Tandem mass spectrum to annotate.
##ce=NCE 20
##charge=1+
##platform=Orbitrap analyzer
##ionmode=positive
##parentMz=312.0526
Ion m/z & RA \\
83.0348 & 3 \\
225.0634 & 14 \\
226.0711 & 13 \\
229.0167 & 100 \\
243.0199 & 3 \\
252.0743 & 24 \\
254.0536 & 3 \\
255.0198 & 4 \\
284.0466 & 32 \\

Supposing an [M+H]+ ion, M works out to 312.0526 - 1.0073 = 311.0453 Da.
For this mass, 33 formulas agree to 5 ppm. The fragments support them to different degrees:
C12H8F3N5S +0.2 ppm, 98%
C8H14ClN5O4S -0.6 ppm, 98%
C9H15ClN3O5P +4.9 ppm, 78%
Tied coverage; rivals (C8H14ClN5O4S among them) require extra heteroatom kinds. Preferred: C12H8F3N5S, +0.2 ppm, RDBE 10.
Breaking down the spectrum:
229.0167 C10H6F3NS+, loss of C2H3N4
83.0348 C2H3N4+, loss of C10H6F3NS
Rough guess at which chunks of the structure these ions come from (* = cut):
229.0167 *Sc1ccnc2cc(C(F)(F)F)ccc12
83.0348 *c1nnnn1C
Answer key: 1-methyl-1H-tetraazol-5-yl 7-(trifluoromethyl)-4-quinolinyl sulfide (C12H8F3N5S); SMILES Cn1nnnc1Sc1ccnc2cc(C(F)(F)F)ccc12
